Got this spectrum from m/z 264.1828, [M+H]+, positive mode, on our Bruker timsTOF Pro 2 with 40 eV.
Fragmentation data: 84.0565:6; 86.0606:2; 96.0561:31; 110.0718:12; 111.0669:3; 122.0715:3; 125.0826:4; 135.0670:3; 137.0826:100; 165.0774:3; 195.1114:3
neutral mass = 263.1746
precursor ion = C13H22N5O+
fragments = 137.0826 C6H9N4+, 110.0718 C5H8N3+, 96.0561 C4H6N3+
formula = C13H21N5O
rdbe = 6
groups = amide; tertiary amine; prenyl
smiles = CNC(=O)C1Cn2c(C)nnc2CN1CC=C(C)C
